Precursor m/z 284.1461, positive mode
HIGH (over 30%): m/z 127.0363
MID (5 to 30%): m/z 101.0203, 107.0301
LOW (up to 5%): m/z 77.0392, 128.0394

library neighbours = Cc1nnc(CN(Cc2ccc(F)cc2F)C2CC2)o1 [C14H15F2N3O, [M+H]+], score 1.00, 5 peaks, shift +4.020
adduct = [M+H]+
candidate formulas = C15H19F2NO2 (+1.5 ppm), C18H18FNO (+5.6 ppm), C11H26NO3PS (+6.1 ppm), C15H22FNOS (-6.3 ppm); 17 CHNOPSFCl formulas within 10 ppm
formula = C15H19F2NO2
smiles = c1cc(CN2CCCC(CC(=O)O)CC2)c(F)cc1F
name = 2-{1-[(2,4-difluorophenyl)methyl]azepan-4-yl}acetic acid
instrument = Bruker timsTOF Pro 2
collision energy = 60 eV
ccs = 161.0
